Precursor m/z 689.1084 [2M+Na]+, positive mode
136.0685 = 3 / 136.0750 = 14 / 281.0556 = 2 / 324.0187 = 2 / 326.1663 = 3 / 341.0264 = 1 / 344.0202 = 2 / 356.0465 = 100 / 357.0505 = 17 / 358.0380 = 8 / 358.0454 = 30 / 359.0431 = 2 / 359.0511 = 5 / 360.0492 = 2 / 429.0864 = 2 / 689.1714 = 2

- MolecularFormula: C14H14ClF2NO4
- Functional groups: carboxylic acid, amide, methoxy, benzene ring, pyrrolidine, aryl fluoride, aryl chloride
- Assigned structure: COCC1(C(=O)O)CCCN1C(=O)c1ccc(F)c(Cl)c1F
- MS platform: Bruker timsTOF Pro 2
- Collision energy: stepped 20/40/60 eV
- CCS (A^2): 241.8
